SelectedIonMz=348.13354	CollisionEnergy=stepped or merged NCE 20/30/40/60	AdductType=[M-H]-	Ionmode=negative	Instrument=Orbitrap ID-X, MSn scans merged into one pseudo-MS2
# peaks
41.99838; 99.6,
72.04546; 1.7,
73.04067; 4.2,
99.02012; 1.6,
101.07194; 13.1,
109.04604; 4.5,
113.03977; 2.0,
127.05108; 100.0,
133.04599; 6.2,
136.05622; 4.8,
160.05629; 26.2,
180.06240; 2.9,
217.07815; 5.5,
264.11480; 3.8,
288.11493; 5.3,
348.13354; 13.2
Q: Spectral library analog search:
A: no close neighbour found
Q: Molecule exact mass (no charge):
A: 349.1413
Q: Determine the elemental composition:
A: C15H19F4N3O2
Q: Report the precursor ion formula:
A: C15H18F4N3O2-
Q: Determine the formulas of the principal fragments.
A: 288.11493 C15H15FN3O2-; 217.07815 C12H10FN2O-; 160.05629 C10H7FN-; 136.05622 C8H7FN-; 133.04599 C9H6F-; 127.05108 C5H7N2O2-; 101.07194 C4H9N2O-; 41.99838 CNO-
Q: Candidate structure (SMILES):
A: CCNC(=O)CNC(=O)C(NCC(F)(F)F)c1ccc(F)cc1C
